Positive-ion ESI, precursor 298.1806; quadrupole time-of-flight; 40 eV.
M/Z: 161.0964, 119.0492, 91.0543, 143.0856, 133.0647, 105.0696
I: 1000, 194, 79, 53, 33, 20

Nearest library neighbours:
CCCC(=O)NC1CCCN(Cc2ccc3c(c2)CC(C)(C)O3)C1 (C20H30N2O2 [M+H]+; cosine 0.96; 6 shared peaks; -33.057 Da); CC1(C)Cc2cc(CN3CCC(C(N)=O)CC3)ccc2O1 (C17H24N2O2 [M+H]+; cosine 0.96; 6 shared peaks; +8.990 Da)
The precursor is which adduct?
[M+H]+
Candidate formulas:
C19H23NO2 (+1.5 ppm), C11H27N3O4S (+3.7 ppm), C11H28ClN5S (-7.0 ppm); 20 CHNOPSFCl formulas within 10 ppm
What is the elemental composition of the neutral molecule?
C19H23NO2
What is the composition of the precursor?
C19H24NO2+
Identify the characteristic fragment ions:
91.0543 = benzyl/tropylium
Common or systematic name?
[2-({[(2,2-dimethyl-2,3-dihydro-1-benzofuran-5-yl)methyl]amino}methyl)phenyl]methanol
Canonical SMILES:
c1(CNCc2ccccc2CO)ccc2c(c1)CC(C)(C)O2
